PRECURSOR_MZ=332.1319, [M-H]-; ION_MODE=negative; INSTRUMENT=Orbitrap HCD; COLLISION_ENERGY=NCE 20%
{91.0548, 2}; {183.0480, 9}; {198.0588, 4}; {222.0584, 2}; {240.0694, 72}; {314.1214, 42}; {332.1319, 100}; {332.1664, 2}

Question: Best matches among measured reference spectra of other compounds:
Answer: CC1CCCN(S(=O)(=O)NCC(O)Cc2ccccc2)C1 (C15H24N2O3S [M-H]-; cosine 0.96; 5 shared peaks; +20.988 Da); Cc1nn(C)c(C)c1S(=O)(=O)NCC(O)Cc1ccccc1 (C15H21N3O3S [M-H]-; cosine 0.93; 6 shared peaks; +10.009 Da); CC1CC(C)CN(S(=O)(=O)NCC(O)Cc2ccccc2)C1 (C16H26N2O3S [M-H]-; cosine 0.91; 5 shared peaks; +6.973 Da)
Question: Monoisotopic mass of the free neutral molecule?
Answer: 333.1399
Question: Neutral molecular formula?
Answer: C18H23NO3S
Question: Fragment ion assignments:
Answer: 314.1214 C18H20NO2S-, 240.0694 C11H14NO3S-, 183.0480 C9H11O2S-
Question: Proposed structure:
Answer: Cc1cc(C)c(S(=O)(=O)NCC(O)Cc2ccccc2)cc1C
